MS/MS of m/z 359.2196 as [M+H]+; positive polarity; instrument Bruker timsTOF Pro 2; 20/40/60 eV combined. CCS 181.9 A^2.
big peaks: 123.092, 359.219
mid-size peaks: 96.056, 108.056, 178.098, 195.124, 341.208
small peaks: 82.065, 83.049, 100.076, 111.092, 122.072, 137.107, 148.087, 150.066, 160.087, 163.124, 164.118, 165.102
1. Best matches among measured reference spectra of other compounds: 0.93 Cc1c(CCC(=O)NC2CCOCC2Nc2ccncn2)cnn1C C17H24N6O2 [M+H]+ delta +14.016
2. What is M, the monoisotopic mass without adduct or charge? 358.2117
3. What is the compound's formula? C18H26N6O2
4. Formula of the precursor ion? C18H27N6O2+
5. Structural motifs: amide, pyrazole, pyrimidine
6. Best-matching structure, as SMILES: n1cnccc1NC1COCCC1NC(=O)CCc1c(C)nn(C)c1C
